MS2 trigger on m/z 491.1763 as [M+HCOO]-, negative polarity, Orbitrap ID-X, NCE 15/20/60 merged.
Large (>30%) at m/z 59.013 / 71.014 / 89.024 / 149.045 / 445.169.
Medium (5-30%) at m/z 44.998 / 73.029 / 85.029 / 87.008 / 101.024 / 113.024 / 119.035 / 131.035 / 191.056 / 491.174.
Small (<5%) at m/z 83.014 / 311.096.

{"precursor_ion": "C21H31O13-", "diagnostic_ions": "59.013 = acetate or sugar cross-ring ion", "formula": "C20H30O11", "rdbe": "6", "class": "Carbohydrates and carbohydrate conjugates", "groups": "alcohol, methoxy, glycoside, benzene ring", "smiles": "O1CC(O)C(O)C(O)C1OCC1OC(OCCc2ccc(OC)cc2)C(O)C(O)C1O"}
